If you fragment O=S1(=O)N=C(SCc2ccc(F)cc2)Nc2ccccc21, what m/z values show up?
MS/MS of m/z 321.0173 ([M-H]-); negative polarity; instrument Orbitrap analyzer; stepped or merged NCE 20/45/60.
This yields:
321.017 (100) <C14H10FN2O2S2-> / 288.039 (8) / 287.028 (3) / 211.972 (87) <C7H4N2O2S2-> / 174.955 (8) <C8HNS2-> / 165.996 (7) <C7H4NO2S-> / 148.009 (96) <C7H4N2S-> / 146.961 (4) / 117.045 (41) <C7H5N2-> / 57.975 (13) <CNS-> / 41.998 (7)
